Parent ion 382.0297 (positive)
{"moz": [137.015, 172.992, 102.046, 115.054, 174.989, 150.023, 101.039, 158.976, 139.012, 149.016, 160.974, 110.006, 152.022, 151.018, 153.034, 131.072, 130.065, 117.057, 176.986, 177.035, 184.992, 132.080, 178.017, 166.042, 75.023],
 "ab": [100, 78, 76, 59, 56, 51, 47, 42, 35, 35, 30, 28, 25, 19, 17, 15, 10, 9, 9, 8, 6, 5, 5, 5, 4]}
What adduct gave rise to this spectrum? [M+H]+
Which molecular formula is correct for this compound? C15H13Cl2N5OS
Annotate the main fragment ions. 172.992 C8H7Cl2+; 158.976 C7H5Cl2+; 137.015 C8H6Cl+; 102.046 C8H6+; 101.039 C8H5+
Structure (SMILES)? O=C(Cn1nnc(-c2cccs2)n1)NCCc1ccc(Cl)cc1Cl
Which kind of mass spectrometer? Bruker timsTOF Pro 2
Which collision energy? 60 eV
Collision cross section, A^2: 181.1
